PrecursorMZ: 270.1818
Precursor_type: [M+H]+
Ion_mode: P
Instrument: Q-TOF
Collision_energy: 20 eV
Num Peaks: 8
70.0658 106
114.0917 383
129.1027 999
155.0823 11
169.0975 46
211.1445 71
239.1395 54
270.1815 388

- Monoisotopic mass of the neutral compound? 269.1739
- Write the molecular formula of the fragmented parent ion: C13H24N3O3+
- Which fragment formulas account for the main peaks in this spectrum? 239.1395 C12H19N2O3+; 211.1445 C11H19N2O2+; 129.1027 C6H13N2O+; 114.0917 C6H12NO+; 70.0658 C4H8N+
- Assign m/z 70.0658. C4H8N+
- Parent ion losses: CH5N (methylamine) to 239.1395
- Hallmark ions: 70.0658 = pyrrolinium (proline/pyrrolidine immonium)
- Assigned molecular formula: C13H23N3O3
- What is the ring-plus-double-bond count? 4
- Groups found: amide; secondary amine; pyrrolidine
- Structure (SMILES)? CNC(=O)C1CCCN1C(=O)CNCC1CCCO1
